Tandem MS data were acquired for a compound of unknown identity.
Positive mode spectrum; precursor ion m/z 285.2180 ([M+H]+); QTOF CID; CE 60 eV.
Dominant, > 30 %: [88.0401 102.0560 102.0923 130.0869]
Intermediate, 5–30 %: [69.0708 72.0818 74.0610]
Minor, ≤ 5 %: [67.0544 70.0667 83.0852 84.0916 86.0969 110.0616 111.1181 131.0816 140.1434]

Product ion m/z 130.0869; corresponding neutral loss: C9H17NO
Neutral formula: C15H28N2O3
Structure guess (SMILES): CCCN(CC(=O)O)CC(=O)NC1CCCC(C)C1C
